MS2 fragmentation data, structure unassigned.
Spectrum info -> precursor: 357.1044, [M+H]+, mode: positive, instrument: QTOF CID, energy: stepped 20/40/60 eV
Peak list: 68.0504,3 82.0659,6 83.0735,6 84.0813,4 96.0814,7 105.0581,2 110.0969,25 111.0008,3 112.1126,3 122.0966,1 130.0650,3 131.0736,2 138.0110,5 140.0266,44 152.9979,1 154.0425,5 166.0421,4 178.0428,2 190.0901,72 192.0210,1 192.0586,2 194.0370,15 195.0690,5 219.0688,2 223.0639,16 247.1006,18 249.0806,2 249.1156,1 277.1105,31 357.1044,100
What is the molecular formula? C16H21ClN2O3S. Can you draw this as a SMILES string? CS(=O)(=O)C1CCCN(C2CCN(c3cccc(Cl)c3)C2=O)C1.
